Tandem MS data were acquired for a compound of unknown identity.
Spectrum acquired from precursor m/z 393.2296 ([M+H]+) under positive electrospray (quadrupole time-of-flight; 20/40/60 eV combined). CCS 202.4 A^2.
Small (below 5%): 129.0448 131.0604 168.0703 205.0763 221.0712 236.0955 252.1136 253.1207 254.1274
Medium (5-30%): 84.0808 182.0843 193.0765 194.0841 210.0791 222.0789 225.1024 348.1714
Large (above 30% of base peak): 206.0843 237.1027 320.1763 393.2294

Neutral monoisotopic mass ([M+H]+): 393.2296 - 1.0073 = 392.2223 Da
Q: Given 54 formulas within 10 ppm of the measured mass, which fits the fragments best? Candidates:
C14H30FN8O2P +2.5 ppm, 58%
C23H28N4O2 +2.8 ppm, 97%
C13H26F2N10O2 +3.8 ppm, 64%
C18H29ClN8 +5.0 ppm, 54%
C16H25FN10O +6.7 ppm, 62%
Most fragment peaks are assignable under C23H28N4O2, so it is kept (+2.8 ppm, RDBE 12).
Sub-formulas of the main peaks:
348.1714 C21H22N3O2+, loss of dimethylamine or ethylamine (C2H7N)
320.1763 C20H22N3O+, loss of C3H7NO
237.1027 C15H13N2O+, loss of C8H16N2O
225.1024 C14H13N2O+, loss of C9H16N2O
222.0789 C14H10N2O+, loss of C9H19N2O
206.0843 C14H10N2+, loss of C9H19N2O2
194.0841 C13H10N2+, loss of C10H19N2O2
Fragmentation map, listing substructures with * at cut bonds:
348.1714 *C(=O)C1(NCc2nc3ccccc3n2-c2ccc(OC)cc2)CCCC1
320.1763 *C1(NCc2nc3ccccc3n2-c2ccc(OC)cc2)CCCC1
237.1027 *Cc1nc2ccccc2n1-c1ccc(OC)cc1
225.1024 *c1nc2ccccc2n1-c1ccc(OC)cc1
Final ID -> CCNC(=O)C1(NCc2nc3ccccc3n2-c2ccc(OC)cc2)CCCC1 | C23H28N4O2
